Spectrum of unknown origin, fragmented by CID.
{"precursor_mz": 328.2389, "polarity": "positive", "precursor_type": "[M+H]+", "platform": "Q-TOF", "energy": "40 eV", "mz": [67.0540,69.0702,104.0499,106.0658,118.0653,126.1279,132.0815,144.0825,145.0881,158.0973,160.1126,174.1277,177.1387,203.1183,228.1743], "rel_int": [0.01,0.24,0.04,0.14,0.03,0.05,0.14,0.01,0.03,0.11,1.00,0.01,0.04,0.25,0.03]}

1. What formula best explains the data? C20H29N3O
2. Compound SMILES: CC(C1CC1)N(C(=O)NC1CCN(c2ccccc2)CC1)C1CC1
